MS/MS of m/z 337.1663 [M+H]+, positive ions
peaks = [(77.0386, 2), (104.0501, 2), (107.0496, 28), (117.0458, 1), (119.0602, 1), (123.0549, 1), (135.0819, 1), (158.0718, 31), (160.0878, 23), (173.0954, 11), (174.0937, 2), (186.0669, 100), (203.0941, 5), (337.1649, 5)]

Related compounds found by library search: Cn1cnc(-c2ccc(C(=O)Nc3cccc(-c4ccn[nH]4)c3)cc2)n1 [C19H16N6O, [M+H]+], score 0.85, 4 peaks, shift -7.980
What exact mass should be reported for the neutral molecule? 336.1586
Possible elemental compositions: C19H20N4O2 (+1.2 ppm), C16H21FN4O3 (-2.2 ppm), C9H18F2N10O2 (+2.4 ppm), C18H25ClN2O2 (-4.3 ppm), C16H24N4O2S (-8.8 ppm); 45 CHNOPSFCl formulas within 10 ppm
Based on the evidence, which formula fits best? C19H20N4O2
Give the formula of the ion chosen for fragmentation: C19H21N4O2+
Assigned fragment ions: 203.0941 C10H11N4O+, 186.0669 C10H8N3O+, 160.0878 C9H10N3+, 158.0718 C9H8N3+, 107.0496 C7H7O+
What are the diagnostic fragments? 107.0496 = hydroxybenzyl
Structure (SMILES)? Oc1ccc(CCCNC(=O)c2ccc(-c3nnc(C)[nH]3)cc2)cc1
Structure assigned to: N-[3-(4-hydroxyphenyl)propyl]-4-(5-methyl-4H-1,2,4-triazol-3-yl)benzamide
Instrument: Bruker timsTOF Pro 2
CE: 40 eV
Collision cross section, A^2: 177.8
